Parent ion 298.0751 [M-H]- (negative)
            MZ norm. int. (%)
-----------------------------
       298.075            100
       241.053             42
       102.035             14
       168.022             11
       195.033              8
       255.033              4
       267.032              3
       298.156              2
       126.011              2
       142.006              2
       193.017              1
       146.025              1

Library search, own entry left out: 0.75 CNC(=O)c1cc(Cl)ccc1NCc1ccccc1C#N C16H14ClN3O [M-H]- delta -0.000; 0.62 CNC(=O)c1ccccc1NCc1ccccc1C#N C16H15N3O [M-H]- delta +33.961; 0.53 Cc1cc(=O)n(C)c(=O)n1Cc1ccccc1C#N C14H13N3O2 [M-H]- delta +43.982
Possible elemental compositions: C11H19F2NO2S2 (-0.5 ppm), C16H14ClN3O (-0.5 ppm), C11H11F2N5O3 (-2.1 ppm), C11H14ClF4N3 (+3.8 ppm), C13H15ClFN3O2 (-4.4 ppm); 16 CHNOPSFCl formulas within 5 ppm
Empirical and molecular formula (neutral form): C16H14ClN3O
Give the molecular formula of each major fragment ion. 255.033 C14H8ClN2O-; 241.053 C14H10ClN2-; 195.033 C9H8ClN2O-; 168.022 C8H7ClNO-; 102.035 C7H4N-
Predicted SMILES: CNC(=O)c1cc(Cl)ccc1NCc1ccc(C#N)cc1
Instrument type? Orbitrap ID-X
CE: 20% (normalized)
